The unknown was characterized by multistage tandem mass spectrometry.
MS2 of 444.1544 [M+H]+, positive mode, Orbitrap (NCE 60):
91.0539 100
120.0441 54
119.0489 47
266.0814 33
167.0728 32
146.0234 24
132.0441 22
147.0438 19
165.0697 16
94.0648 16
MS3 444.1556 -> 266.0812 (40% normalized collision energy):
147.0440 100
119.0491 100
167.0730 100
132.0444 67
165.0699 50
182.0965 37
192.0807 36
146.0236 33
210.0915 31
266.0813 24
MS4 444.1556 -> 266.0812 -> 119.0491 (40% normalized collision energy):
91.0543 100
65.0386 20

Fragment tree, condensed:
C25H22N3O5+ -(C9H10N2O2)-> C16H12NO3+ -(C8H5NO2)-> C8H7O+
Formula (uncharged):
C25H21N3O5
Annotated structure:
CC1Oc2ccc(NC(=O)c3cccc(NC(=O)C4Cc5ccccc5O4)c3)cc2NC1=O
